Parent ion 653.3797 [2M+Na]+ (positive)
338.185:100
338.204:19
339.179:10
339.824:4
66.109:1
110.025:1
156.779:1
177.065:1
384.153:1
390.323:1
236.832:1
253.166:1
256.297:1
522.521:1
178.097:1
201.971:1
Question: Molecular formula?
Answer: C18H25N3O2
Question: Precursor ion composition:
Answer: C36H50N6NaO4+
Question: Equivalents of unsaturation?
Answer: 8
Question: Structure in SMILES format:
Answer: O=C(Nc1ccc(C2CCC2)cn1)N1CCOCC1CC1CC1
Question: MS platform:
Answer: Bruker timsTOF Pro 2
Question: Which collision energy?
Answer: 20/40/60 eV combined
Question: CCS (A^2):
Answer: 262.8
